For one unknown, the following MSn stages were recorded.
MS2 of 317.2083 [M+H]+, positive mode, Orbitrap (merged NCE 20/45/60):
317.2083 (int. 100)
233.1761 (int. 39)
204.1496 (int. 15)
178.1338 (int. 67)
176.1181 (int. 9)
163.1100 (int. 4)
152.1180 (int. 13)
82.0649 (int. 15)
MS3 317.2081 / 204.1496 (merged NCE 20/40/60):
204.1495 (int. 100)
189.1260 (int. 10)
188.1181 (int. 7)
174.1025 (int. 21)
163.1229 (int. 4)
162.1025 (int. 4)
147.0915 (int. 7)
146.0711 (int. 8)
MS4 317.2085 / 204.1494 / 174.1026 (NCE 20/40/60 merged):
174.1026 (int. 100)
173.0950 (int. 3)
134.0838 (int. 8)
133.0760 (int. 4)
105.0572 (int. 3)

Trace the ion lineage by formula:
C16H25N6O+, minus C4H7N3O gives C12H18N3+, minus C2H6 gives C10H12N3+
Which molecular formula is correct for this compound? C16H24N6O
Structural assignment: CCc1c(C)nc(C)nc1N1CCN(Cc2nnc(C)o2)CC1
